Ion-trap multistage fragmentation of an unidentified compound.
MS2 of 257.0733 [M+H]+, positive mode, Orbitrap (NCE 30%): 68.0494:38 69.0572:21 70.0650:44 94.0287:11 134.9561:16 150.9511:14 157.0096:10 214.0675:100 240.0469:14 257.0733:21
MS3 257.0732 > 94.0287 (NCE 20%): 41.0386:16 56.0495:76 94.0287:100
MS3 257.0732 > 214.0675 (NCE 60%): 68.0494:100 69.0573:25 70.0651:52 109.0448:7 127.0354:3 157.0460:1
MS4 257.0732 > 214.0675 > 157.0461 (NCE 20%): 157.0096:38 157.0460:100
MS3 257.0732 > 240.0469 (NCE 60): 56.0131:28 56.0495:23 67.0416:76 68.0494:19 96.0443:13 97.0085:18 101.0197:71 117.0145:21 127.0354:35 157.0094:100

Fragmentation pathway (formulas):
C11H11F2N2O3+ -(C6H7F2NO2)-> C5H4NO+
C11H11F2N2O3+ -(CHNO)-> C10H10F2NO2+ -(C2H3NO)-> C8H7F2O+
C11H11F2N2O3+ -(H3N)-> C11H8F2NO3+
FORMULA	C11H10F2N2O3
SMILES	NC(=O)N1CC2Oc3c(F)ccc(F)c3OC2C1
NAME	(3R,7S)-10,13-difluoro-2,8-dioxa-5-azatricyclo[7.4.0.0,3,7]trideca-1(13),9,11-triene-5-carboxamide
